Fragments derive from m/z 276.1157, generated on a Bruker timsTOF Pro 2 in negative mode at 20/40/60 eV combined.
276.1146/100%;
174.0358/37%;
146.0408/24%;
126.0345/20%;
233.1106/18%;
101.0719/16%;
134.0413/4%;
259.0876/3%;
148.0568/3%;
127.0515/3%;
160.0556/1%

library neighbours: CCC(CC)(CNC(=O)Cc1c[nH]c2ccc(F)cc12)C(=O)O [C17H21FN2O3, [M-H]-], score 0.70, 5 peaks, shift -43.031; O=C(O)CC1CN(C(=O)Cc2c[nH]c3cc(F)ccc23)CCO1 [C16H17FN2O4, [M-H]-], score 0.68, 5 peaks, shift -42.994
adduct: [M-H]-
formula: C14H16FN3O2
groups: amide, benzene ring, indole, aryl fluoride
smiles: CCN(CC(N)=O)C(=O)Cc1c[nH]c2ccc(F)cc12
